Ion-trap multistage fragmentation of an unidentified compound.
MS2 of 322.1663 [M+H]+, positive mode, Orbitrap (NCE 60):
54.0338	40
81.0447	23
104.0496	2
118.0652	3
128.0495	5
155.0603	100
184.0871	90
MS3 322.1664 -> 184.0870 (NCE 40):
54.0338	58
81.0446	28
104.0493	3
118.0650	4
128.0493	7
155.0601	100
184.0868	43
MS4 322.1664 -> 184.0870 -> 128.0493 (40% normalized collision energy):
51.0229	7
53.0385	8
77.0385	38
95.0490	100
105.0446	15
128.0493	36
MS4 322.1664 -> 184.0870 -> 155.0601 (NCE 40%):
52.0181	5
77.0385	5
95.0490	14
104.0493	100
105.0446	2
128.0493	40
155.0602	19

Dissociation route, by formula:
C18H20N5O+ -(C7H10N2O)-> C11H10N3+ -(C2H4N2)-> C9H6N+
C18H20N5O+ -(C7H10N2O)-> C11H10N3+ -(CH3N)-> C10H7N2+
1. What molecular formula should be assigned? C18H19N5O
2. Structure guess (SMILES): COC1(c2ccnn2C)CN(c2ccnc(-c3ccccc3)n2)C1
